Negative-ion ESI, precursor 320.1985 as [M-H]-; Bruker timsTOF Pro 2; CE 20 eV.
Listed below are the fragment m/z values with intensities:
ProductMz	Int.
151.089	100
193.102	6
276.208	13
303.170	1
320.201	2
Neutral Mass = 321.2052
Formula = C17H27N3O3
Fragments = 276.208 C16H26N3O-; 151.089 C8H11N2O-
Neutral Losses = CO2 (carbon dioxide) to 276.208
Smiles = O=C(O)C1CC(C)N(Cc2noc(C3CCCCC3)n2)C(C)C1
